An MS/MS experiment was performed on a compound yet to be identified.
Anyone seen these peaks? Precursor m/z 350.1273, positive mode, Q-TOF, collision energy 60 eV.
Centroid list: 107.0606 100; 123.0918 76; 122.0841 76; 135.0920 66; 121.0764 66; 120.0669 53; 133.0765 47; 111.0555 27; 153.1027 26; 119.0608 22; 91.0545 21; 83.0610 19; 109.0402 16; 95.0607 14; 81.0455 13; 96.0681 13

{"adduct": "[M+H]+", "precursor_ion": "C17H21ClN3O3+", "formula": "C17H20ClN3O3", "smiles": "Cn1ccnc1C1OCCC1C(=O)NCCOc1ccc(Cl)cc1"}
